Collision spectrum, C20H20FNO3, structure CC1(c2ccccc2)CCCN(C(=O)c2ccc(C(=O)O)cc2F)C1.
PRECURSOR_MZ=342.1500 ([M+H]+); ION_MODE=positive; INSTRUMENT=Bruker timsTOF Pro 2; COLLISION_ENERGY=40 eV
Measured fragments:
83.030 (2), 91.055 (21), 105.070 (6), 117.070 (8), 139.020 (3), 167.015 (100)
CCS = 179.3
